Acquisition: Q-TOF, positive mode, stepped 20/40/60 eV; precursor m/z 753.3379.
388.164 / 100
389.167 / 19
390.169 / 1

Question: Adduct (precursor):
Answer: [2M+Na]+
Question: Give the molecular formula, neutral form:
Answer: C21H23N3O3
Question: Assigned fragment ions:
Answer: 388.164 C21H23N3NaO3+
